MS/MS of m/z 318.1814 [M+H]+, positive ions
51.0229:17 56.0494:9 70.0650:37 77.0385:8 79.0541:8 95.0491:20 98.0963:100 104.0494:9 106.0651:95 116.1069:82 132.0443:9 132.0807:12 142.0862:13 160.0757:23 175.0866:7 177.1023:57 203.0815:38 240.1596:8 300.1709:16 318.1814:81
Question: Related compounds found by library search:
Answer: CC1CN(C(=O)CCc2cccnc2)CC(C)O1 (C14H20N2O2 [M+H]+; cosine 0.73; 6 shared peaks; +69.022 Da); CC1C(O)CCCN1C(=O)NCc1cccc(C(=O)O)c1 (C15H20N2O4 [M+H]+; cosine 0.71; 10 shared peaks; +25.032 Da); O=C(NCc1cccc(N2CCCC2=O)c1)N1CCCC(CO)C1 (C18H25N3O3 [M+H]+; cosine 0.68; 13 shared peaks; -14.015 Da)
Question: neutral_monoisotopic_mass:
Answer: 317.1739
Question: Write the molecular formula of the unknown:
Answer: C17H23N3O3
Question: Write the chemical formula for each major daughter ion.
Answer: 203.0815 C11H11N2O2+; 177.1023 C10H13N2O+; 160.0757 C10H10NO+; 116.1069 C6H14NO+; 106.0651 C7H8N+; 98.0963 C6H12N+; 95.0491 C6H7O+; 70.0650 C4H8N+
Question: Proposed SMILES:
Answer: CC1(O)CCCN(C(=O)NC2CCN(c3ccccc3)C2=O)C1
Question: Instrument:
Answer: Orbitrap ID-X, MSn scans merged into one pseudo-MS2
Question: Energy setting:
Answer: stepped or merged NCE 15/20/30/40/60
